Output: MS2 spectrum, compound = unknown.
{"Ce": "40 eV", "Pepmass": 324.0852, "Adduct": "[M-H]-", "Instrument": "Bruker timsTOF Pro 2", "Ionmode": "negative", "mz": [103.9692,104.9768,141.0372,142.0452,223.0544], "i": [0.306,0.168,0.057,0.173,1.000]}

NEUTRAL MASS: 325.0919
PRECURSOR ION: C14H18N3O2S2-
FRAGMENTS: 142.0452 C5H8N3S-, 141.0372 C7H9OS-
FORMULA: C14H19N3O2S2
RDBE: 7
SMILES: CC(C)c1nnc(NS(=O)(=O)CC(C)c2ccccc2)s1
